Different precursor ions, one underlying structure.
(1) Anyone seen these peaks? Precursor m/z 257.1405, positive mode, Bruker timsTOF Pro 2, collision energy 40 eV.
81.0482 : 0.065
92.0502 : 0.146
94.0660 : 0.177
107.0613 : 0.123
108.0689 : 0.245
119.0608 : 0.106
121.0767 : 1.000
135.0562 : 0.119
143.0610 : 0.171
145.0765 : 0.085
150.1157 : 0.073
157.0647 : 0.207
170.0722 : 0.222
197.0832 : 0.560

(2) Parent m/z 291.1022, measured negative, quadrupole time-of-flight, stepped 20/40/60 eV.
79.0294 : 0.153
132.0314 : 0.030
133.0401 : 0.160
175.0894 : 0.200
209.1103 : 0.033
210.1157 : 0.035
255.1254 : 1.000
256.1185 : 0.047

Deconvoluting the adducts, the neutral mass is 256.1332 from 257.1405 as [M+H]+; 256.1328 from 291.1022 as [M+Cl]-.
{"formula": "C14H16N4O", "fragments": "from the [M+Cl]- precursor, 255.1254 C14H15N4O-, 133.0401 C7H5N2O-, 79.0294 C4H3N2-", "smiles": "CCCNc1ccccc1NC(=O)c1ccnnc1"}
